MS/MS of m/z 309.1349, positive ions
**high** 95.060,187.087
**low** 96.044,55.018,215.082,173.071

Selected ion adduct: [M+H]+. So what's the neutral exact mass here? 308.1273. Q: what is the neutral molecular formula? C17H16N4O2. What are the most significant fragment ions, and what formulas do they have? 215.082 C12H11N2O2+; 187.087 C11H11N2O+; 95.060 C5H7N2+; 55.018 C3H3O+. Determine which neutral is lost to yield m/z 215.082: C5H6N2. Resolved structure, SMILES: O=C(CCCc1nc(=O)c2ccccc2[nH]1)Nc1ccncc1. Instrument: Orbitrap ID-X. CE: NCE 60%.
